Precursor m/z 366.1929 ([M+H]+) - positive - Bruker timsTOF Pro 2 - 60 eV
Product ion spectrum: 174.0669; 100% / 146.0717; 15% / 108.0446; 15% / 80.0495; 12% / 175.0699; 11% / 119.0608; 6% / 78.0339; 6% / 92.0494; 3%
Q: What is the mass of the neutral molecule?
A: 365.1852
Q: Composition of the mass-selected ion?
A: C20H24N5O2+
Q: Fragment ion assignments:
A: 174.0669 C9H8N3O+; 146.0717 C8H8N3+; 108.0446 C6H6NO+
Q: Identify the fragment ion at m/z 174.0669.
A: C9H8N3O+
Q: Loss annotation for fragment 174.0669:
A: C11H16N2O
Q: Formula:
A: C20H23N5O2
Q: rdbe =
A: 12
Q: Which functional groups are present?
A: amide; pyridine; pyrazole; pyrimidine
Q: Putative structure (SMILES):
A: c1(CNC(=O)c2cnn3c(C)cc(C)nc23)cccnc1OC1CCCC1
Q: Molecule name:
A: N-{[2-(cyclopentyloxy)pyridin-3-yl]methyl}-5,7-dimethylpyrazolo[1,5-a]pyrimidine-3-carboxamide
